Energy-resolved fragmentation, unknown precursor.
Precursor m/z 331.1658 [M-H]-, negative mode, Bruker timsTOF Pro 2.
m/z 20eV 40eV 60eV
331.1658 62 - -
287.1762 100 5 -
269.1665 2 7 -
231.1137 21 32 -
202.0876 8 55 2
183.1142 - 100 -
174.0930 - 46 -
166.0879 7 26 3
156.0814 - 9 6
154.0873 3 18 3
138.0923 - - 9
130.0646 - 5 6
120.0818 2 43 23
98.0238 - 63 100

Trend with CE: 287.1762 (C17H23N2O2-) dominant early, 98.0238 (C4H4NO2-) dominant late.
- Molecular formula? C18H24N2O4
- In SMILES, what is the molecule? Cc1cc(C)c(C(=O)O)cc1NC(=O)C1CC(=O)N(CC(C)C)C1
